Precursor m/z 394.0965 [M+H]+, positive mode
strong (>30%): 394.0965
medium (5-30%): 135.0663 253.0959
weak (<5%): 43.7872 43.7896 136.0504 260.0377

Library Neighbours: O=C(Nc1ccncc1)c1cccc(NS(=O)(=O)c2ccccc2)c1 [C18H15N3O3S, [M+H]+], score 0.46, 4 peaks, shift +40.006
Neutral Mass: 393.0896
Formula: C19H15N5O3S
Smiles: [nH]1c(NC(=O)c2ccc(NS(=O)(=O)c3ccccc3)cc2)nc2ccncc12
Instrument: Orbitrap ID-X
Collision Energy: NCE 20%
